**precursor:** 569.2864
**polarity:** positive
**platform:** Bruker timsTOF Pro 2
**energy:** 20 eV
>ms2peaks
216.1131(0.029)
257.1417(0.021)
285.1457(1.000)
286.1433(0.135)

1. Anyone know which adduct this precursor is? [2M+H]+
2. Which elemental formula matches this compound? C14H16N6O
3. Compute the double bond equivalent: 10
4. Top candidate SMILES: N#Cc1c[nH]c(C(=O)N2CCC(Cn3ccnn3)CC2)c1
